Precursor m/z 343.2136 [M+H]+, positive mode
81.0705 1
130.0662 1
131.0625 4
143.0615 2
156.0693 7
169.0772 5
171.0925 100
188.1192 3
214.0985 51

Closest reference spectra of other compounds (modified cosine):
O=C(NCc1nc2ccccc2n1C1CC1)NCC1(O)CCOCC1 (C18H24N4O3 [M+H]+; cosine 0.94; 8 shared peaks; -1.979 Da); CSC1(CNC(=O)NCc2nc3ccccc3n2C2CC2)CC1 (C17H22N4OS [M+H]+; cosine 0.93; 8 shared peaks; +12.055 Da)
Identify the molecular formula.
C19H26N4O2
Give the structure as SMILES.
COCC1(CNC(=O)NCc2nc3ccccc3n2C2CC2)CCC1
Chemical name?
1-[(1-cyclopropyl-1H-1,3-benzodiazol-2-yl)methyl]-3-{[1-(methoxymethyl)cyclobutyl]methyl}urea
Which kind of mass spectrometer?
Bruker timsTOF Pro 2
CE:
40 eV
Collision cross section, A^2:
187.8
